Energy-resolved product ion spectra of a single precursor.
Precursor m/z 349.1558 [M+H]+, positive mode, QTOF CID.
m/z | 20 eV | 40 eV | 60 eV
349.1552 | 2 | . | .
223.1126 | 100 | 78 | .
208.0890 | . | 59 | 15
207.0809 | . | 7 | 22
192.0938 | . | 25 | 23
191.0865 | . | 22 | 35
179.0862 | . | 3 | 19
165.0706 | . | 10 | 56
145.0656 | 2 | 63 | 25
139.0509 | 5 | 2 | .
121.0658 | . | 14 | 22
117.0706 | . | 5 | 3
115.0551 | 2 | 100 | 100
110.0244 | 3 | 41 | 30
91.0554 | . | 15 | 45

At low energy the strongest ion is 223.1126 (C16H15O+), but at high energy 115.0551 (C9H7+) outgrows it.
What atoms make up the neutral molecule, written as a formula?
C21H20N2O3
Propose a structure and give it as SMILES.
COc1ccc2c(c1)CN(C(=O)c1ncoc1C)C(c1ccccc1)C2
